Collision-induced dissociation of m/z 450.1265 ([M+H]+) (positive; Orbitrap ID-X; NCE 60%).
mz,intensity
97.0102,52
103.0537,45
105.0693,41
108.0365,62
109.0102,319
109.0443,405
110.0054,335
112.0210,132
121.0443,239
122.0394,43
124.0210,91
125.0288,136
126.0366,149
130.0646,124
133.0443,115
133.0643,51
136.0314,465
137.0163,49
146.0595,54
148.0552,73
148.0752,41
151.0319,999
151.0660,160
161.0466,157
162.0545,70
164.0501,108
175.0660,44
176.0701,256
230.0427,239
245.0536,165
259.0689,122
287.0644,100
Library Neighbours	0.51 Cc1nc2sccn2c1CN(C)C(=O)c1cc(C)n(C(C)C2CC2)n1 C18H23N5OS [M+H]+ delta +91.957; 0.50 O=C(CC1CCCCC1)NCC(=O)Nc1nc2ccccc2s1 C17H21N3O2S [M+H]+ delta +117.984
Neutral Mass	449.1209
Formula	C24H20FN3O3S
Rdbe	16
Smiles	O=C1NCCc2c(OCC(=O)N3N=C(c4cccs4)CC3c3ccc(F)cc3)cccc21
